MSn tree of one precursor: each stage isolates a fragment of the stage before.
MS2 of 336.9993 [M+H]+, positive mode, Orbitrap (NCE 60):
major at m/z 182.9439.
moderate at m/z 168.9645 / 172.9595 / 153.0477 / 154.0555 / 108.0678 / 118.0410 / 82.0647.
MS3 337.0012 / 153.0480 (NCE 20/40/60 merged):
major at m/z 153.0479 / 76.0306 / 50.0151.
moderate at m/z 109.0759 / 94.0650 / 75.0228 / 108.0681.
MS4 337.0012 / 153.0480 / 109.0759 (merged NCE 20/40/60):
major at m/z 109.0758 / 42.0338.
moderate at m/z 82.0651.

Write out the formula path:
C14H14BrN2OS+, minus C7H5BrO gives C7H9N2S+, minus CS gives C6H9N2+
1. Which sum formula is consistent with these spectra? C14H13BrN2OS
2. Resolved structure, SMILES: Cc1cc(C)nc(SCC(=O)c2ccc(Br)cc2)n1
